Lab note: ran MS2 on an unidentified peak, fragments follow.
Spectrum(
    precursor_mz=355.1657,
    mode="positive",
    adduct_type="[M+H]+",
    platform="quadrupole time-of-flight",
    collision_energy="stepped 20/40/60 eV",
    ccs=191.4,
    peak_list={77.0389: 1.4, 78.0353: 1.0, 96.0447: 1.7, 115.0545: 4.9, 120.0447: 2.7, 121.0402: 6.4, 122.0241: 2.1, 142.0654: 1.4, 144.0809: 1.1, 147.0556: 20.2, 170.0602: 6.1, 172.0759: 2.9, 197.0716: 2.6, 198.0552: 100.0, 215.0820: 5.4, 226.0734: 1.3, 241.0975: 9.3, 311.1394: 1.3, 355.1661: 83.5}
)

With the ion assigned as [M+H]+, the free molecule has mass 355.1657 - 1.0073 = 354.1584.
Candidate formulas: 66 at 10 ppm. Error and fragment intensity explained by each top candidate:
C11H24FN6O4P +1.0 ppm, 71%
C20H22N2O4 +1.3 ppm, 99%
C10H20F2N8O4 +2.4 ppm, 77%
C11H27N6O3PS -5.3 ppm, 65%
C13H19FN8O3 +5.7 ppm, 40%
Formula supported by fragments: C20H22N2O4, +1.3 ppm, RDBE 11.
Peak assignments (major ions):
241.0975 C14H13N2O2+, loss of C6H10O2
215.0820 C12H11N2O2+, loss of C8H12O2
198.0552 C12H8NO2+, loss of C8H15NO2
170.0602 C11H8NO+, loss of C9H15NO3
147.0556 C8H7N2O+, loss of C12H16O3
121.0402 C6H5N2O+, loss of C14H18O3
The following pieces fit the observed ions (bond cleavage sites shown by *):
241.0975 *CC(*)NC(=O)c1cnccc1Oc1ccccc1
215.0820 *NC(=O)c1cnccc1Oc1ccccc1
198.0552 *C(=O)c1cnccc1Oc1ccccc1
170.0602 *c1cnccc1Oc1ccccc1
This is N-[(1R,3R)-3-hydroxy-7-oxaspiro[3.5]nonan-1-yl]-4-phenoxypyridine-3-carboxamide (C20H22N2O4): C1COCCC12C(O)CC2NC(=O)c1cnccc1Oc1ccccc1
